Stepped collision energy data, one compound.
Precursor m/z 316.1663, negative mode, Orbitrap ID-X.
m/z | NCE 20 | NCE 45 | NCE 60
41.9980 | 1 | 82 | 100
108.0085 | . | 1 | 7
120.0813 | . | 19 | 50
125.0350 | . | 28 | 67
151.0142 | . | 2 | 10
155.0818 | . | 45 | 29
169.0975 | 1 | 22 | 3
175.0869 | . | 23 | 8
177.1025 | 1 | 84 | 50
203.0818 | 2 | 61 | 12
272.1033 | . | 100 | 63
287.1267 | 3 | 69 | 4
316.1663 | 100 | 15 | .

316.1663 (C17H22N3O3-) rules the low-energy spectrum, and 41.9980 (CNO-) rules the high-energy one.
Question: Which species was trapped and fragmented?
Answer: [M-H]-
Question: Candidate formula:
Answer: C17H23N3O3
Question: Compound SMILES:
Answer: CCC1(CC)NC(=O)N(CC(=O)Nc2cc(C)cc(C)c2)C1=O
Question: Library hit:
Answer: 2-(4,4-diethyl-2,5-dioxoimidazolidin-1-yl)-N-(3,5-dimethylphenyl)acetamide
